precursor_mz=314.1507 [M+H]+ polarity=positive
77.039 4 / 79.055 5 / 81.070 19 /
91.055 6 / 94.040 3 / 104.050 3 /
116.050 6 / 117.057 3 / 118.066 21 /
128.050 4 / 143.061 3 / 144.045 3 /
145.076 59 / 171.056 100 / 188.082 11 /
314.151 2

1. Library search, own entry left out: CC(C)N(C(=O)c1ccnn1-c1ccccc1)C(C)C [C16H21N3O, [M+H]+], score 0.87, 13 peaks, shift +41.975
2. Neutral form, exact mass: 313.1426
3. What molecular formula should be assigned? C17H19N3O3
4. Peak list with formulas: 171.056 C10H7N2O+; 145.076 C9H9N2+; 81.070 C6H9+
5. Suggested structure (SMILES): c1(C(=O)NC2CCC(C(=O)O)CC2)ccnn1-c1ccccc1
6. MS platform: Bruker timsTOF Pro 2
7. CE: 40 eV
8. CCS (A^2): 176.7
